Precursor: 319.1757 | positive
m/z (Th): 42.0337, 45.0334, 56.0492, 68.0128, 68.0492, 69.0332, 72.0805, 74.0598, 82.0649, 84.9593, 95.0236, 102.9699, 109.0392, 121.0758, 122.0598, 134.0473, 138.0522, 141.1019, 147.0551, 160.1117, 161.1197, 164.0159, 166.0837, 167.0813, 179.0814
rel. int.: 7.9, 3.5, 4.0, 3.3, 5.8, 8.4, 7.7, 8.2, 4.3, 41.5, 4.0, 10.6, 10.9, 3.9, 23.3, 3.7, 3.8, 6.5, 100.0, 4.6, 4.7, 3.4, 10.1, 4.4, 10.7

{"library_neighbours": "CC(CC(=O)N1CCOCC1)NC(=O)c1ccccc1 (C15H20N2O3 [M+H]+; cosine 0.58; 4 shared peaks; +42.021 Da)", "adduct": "[M+H]+", "formula": "C16H22N4O3", "fragments": "179.0814 C9H11N2O2+, 147.0551 C8H7N2O+, 122.0598 C7H8NO+, 109.0392 C5H5N2O+, 69.0332 C4H5O+", "smiles": "COCCc1ccnc(NC(=O)N2CC(NC(=O)C3CC3)C2)c1", "instrument": "Orbitrap ID-X", "collision_energy": "NCE 60"}
